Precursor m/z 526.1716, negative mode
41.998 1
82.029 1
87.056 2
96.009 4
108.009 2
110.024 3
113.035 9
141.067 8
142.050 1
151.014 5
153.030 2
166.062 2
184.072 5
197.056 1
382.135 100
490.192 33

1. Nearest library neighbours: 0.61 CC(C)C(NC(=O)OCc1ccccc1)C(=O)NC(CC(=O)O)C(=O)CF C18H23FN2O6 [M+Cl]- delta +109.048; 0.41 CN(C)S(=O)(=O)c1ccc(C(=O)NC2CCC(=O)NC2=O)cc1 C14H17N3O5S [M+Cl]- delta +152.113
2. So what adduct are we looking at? [M+Cl]-
3. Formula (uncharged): C22H29N5O8
4. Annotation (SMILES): CCOC(=O)C=CC(=O)N(CC(N)=O)NC(=O)C(C)NC(=O)C(C)NC(=O)OCc1ccccc1
5. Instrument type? Orbitrap ID-X
6. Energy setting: NCE 15/20/60 merged
